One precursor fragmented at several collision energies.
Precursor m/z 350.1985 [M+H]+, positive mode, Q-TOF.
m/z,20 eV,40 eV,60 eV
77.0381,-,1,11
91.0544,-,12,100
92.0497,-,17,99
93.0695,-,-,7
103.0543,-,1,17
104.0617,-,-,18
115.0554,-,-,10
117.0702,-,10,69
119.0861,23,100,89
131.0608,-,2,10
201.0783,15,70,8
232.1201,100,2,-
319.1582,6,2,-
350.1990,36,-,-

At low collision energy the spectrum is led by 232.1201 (C11H14N5O+); at high energy, 91.0544 (C7H7+) takes over.
Formula	C20H23N5O
Smiles	N(C)(C(=O)Nc1ccn(Cc2ccccn2)n1)C(C)c1ccc(C)cc1
